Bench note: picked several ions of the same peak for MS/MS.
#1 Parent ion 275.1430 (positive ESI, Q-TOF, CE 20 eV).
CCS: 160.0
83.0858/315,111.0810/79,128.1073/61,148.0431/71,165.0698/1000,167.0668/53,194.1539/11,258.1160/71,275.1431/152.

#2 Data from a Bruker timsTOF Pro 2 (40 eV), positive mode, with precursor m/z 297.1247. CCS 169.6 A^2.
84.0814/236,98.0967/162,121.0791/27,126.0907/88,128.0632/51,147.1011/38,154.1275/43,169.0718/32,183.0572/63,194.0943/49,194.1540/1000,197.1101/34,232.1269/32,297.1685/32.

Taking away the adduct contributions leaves 274.1357 from 275.1430 as [M+H]+; 274.1355 from 297.1247 as [M+Na]+.
Formula: C12H22N2O3S
Fragments: from the [M+H]+ precursor, 258.1160 C12H20NO3S+, 165.0698 C5H13N2O2S+, 148.0431 C5H10NO2S+, 111.0810 C7H11O+, 83.0858 C6H11+
Smiles: NS(=O)(=O)CC1CCCN1C(=O)C1CCCCC1
Name: (1-cyclohexanecarbonylpyrrolidin-2-yl)methanesulfonamide
